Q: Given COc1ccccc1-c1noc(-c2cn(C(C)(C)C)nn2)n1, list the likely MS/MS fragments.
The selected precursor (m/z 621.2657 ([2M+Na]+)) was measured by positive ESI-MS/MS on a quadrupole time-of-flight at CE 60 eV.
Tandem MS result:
210.0650 [39%], 238.0596 [18%], 266.0654 [97%] <C11H9N5NaO2+>, 322.1278 [100%] <C15H17N5NaO2+>
CCS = 243.9
